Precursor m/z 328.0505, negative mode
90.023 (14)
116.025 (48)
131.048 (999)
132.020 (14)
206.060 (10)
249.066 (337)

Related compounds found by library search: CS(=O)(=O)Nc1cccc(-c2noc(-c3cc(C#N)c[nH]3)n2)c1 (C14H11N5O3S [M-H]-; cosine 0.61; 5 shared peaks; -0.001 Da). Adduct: [M-H]-. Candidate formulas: C14H11N5O3S (-1.5 ppm), C7H16F4N3O3PS (-2.5 ppm), C8H16ClF4N3O2S (-3.1 ppm); 83 CHNOPSFCl formulas within 10 ppm. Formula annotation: C14H11N5O3S. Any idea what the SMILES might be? CS(=O)(=O)Nc1ccc(-c2noc(-c3cc(C#N)c[nH]3)n2)cc1. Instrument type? Bruker timsTOF Pro 2. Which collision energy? 40 eV. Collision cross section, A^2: 180.2.
